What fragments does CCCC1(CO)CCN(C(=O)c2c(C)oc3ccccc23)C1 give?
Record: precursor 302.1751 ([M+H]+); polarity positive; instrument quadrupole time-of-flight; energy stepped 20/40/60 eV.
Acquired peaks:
77.0384[8] (C6H5+)
103.0546[16] (C8H7+)
131.0493[5] (C9H7O+)
144.1380[2] (C8H18NO+)
159.0443[100] (C10H7O2+)
302.1753[38] (C18H24NO3+)
